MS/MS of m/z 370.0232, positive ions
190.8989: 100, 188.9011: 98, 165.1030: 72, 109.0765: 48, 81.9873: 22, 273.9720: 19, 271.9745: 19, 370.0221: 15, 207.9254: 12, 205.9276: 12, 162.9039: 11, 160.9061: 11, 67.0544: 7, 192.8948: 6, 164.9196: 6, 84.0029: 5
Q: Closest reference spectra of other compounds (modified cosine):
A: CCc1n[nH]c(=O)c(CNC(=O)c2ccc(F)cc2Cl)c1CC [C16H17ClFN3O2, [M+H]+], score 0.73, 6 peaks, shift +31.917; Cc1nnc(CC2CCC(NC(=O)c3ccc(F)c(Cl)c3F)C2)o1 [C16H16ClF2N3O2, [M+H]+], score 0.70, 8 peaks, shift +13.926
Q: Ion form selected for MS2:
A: [M+H]+
Q: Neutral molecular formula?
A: C14H16BrN3O2S
Q: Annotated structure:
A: CCc1nc(C2(NC(=O)c3csc(Br)c3)CCCC2)no1
Q: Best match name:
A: 5-bromo-N-[1-(5-ethyl-1,2,4-oxadiazol-3-yl)cyclopentyl]thiophene-3-carboxamide
Q: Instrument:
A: Bruker timsTOF Pro 2
Q: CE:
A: 20/40/60 eV combined
Q: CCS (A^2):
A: 177.2
